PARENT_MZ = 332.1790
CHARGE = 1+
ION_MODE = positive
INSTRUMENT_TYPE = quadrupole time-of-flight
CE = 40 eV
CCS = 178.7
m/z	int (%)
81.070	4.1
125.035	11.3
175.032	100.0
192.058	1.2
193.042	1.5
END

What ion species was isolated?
[M+H]+
Neutral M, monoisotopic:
331.1707
Precursor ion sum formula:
C15H24F2N3O3+
What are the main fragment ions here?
175.032 C6H5F2N2O2+, 125.035 C5H5N2O2+, 81.070 C6H9+
Note: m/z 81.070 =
C6H9+
Mass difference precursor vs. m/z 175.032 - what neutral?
C9H19NO
What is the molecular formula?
C15H23F2N3O3
Number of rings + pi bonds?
5
Which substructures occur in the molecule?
amide, alcohol, pyrazole
SMILES:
Cn1nc(C(=O)NC(C)(CO)C2CCCCC2)cc1OC(F)F
